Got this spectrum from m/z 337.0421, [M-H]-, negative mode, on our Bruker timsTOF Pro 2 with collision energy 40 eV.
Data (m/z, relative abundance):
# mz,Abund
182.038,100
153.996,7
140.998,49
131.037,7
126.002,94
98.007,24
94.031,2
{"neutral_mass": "338.0492", "precursor_ion": "C15H14ClN2O3S-", "formula": "C15H15ClN2O3S", "groups": "amide, benzene ring, thiazole, aryl chloride", "smiles": "Cc1csc(=O)n1CC(=O)N1CC(C)Oc2c(Cl)cccc21"}
